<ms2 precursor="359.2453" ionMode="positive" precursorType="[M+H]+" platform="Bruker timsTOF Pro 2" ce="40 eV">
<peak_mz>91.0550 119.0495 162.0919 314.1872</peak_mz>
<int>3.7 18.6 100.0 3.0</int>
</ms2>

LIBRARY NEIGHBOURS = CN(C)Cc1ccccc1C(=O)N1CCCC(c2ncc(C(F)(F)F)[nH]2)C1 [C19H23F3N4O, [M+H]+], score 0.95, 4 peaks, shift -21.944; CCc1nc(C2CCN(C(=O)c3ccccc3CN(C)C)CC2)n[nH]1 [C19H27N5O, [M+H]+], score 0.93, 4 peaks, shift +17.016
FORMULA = C20H30N4O2
DIAGNOSTIC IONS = 91.0550 = benzyl/tropylium
RDBE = 8
SMILES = CN(C)Cc1ccccc1C(=O)N1CCN(C2CCCCNC2=O)CC1
